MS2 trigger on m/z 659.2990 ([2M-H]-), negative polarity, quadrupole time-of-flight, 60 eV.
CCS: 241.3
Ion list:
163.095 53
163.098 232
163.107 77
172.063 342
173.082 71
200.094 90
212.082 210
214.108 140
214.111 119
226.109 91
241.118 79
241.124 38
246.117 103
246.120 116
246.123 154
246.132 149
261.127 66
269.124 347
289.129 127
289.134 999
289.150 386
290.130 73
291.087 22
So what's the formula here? C12H17F3N8. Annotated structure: Cc1nc(C2CCCCN2Cc2nnnn2CC(F)(F)F)n[nH]1.
